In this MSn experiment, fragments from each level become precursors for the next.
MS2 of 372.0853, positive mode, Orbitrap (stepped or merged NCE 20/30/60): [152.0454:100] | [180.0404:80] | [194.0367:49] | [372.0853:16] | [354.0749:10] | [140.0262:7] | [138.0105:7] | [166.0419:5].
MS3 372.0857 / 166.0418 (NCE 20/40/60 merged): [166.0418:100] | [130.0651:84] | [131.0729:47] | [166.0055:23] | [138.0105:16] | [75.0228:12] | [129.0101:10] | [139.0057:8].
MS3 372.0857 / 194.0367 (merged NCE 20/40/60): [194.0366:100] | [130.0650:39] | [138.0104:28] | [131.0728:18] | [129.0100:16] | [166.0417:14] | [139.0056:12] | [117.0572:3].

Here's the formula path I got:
C17H15ClN5O3+, minus C8H6N4O3 gives C9H9ClN+
C17H15ClN5O3+, minus C7H6N4O2 gives C10H9ClNO+
{"adduct": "[M+H]+", "formula": "C17H14ClN5O3", "smiles": "O=C(NC1CCN(c2cccc(Cl)c2)C1=O)c1ccc2[nH]c(=O)[nH]c2n1"}
